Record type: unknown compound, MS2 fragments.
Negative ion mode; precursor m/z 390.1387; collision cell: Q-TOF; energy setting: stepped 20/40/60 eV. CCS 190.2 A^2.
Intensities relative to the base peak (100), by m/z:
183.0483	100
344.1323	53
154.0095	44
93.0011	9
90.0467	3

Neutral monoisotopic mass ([M+HCOO]-): 390.1387 - 44.9982 = 345.1405 Da
59 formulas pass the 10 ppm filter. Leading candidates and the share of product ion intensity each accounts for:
C12H23N7OS2 -0.2 ppm, 100%
C19H21ClFN3 -0.9 ppm, 100%
C19H23NO3S +1.8 ppm, 100%
C20H16FN5 +4.4 ppm, 100%
C19H23NO3S or C20H16FN5? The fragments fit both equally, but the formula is C19H23NO3S (+1.8 ppm, RDBE 9).
Working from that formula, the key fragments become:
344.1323 C19H22NO3S-, loss of formic acid from the adduct (CH2O2)
183.0483 C9H11O2S-, loss of C11H13NO3
154.0095 C7H6O2S-, loss of C13H18NO3
93.0011 C2H5O2S-, loss of C18H19NO3
90.0467 C7H6-, loss of C13H18NO5S
On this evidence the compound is 2-[3-(ethanesulfonyl)phenyl]-N-[(4-ethylphenyl)methyl]acetamide (C19H23NO3S), SMILES CCc1ccc(CNC(=O)Cc2cccc(S(=O)(=O)CC)c2)cc1.
